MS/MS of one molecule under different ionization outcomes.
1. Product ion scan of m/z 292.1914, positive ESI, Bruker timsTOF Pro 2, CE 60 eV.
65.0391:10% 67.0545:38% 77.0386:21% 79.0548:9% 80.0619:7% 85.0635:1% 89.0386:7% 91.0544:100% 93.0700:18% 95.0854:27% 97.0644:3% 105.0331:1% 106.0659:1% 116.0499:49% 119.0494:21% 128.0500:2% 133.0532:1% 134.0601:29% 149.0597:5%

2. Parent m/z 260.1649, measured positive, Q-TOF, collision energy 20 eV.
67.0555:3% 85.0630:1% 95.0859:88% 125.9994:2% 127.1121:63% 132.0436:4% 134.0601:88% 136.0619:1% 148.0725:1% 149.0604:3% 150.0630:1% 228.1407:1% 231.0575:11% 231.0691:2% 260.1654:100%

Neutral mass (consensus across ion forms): 291.1841 from 292.1914 as [M+H]+, 291.1838 from 260.1649 as [M+H-CH3OH]+
Question: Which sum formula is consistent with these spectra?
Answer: C17H25NO3
Question: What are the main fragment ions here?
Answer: from the [M+H]+ precursor, 134.0601 C8H8NO+, 116.0499 C8H6N+, 95.0854 C7H11+, 91.0544 C7H7+, 67.0545 C5H7+
Question: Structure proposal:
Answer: COCc1ccccc1C(=O)NC1CC(C)(OC)C1(C)C
